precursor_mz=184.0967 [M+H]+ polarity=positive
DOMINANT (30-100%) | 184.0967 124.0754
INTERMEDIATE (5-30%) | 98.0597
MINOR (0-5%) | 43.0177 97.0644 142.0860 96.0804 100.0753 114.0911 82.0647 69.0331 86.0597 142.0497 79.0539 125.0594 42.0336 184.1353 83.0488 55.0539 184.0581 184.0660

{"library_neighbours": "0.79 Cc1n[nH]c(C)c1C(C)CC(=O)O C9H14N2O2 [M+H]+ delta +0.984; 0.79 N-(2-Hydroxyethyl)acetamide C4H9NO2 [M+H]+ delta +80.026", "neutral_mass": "183.0895", "candidate_formulas": "C7H15F2NS (+0.5 ppm), C9H13NO3 (-0.7 ppm), C4H14ClN5O (+4.0 ppm)", "formula": "C9H13NO3", "precursor_ion": "C9H14NO3+", "fragments": "124.0754 C7H10NO+, 98.0597 C5H8NO+, 43.0177 C2H3O+", "smiles": "Cc1noc(C)c1C(C)CC(=O)O", "name": "3-(dimethyl-1,2-oxazol-4-yl)butanoic acid", "instrument": "Orbitrap ID-X", "collision_energy": "20% (normalized)"}
